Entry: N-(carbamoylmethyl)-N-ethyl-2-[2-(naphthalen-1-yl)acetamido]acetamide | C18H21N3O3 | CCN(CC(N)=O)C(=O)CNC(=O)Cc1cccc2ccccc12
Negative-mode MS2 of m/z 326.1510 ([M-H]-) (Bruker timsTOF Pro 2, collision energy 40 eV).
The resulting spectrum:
|MZ|INTENSITY|annotation|
|---|---|---|
|73.041|4|C2H5N2O-|
|99.019|3||
|101.071|4|C4H9N2O-|
|112.052|5|C4H6N3O-|
|140.083|7|C6H10N3O-|
|141.071|100|C11H9-|
|158.095|15|C6H12N3O2-|
|167.052|2|C12H7O-|
|224.074|2|C14H10NO2-|
CCS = 178.6
